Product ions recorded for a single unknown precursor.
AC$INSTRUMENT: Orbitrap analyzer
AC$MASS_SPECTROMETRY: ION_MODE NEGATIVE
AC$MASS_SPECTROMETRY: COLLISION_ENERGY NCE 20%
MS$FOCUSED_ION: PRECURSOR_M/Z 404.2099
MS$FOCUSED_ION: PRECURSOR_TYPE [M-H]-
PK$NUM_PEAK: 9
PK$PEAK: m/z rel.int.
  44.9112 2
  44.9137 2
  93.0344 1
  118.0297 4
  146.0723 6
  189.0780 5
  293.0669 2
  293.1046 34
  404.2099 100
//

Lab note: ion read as [M-H]-, so M = 404.2099 + 1.0073 = 405.2172 Da.
Mass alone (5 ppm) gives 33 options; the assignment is C23H27N5O2, error +1.7 ppm, RDBE 13.
Fragment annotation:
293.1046 C16H13N4O2-, loss of C7H13N
189.0780 C9H9N4O-, loss of C14H17NO
146.0723 C8H8N3-, loss of C15H18N2O2
118.0297 C7H4NO-, loss of C16H22N4O
Substructure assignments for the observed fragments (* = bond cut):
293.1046 *Oc1ccccc1C(*)NC(=O)c1cc(C)nc2n[nH]c(C)c12
189.0780 *NC(=O)c1cc(C)nc2n[nH]c(C)c12
146.0723 *c1cc(C)nc2n[nH]c(C)c12
The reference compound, Cc1cc(C(=O)NC2CC3(CCN(C)CC3)Oc3ccccc32)c2c(C)[nH]nc2n1, has the formula C23H27N5O2.
